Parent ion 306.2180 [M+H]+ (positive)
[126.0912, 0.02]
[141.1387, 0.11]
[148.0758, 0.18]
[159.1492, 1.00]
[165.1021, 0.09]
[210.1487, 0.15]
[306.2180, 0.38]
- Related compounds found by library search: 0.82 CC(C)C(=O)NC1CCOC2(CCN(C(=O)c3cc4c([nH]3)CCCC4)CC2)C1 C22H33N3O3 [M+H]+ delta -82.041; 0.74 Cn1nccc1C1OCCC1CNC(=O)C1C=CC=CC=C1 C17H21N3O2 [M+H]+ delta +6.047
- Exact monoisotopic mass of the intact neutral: 305.2103
- Possible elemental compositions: C17H27N3O2 (+1.3 ppm), C14H28FN3O3 (-2.4 ppm), C15H32NO3P (-4.1 ppm), C16H32ClNO2 (-4.7 ppm); 6 CHNOPSFCl formulas within 5 ppm
- Elemental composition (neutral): C17H27N3O2
- Give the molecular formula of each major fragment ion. 159.1492 C8H19N2O+; 148.0758 C9H10NO+; 141.1387 C8H17N2+
- What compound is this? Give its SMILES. CC(C)(O)CN1CCN(C(=O)c2cc3c([nH]2)CCCC3)CC1
- MS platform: Orbitrap ID-X
- Which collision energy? 20% (normalized)
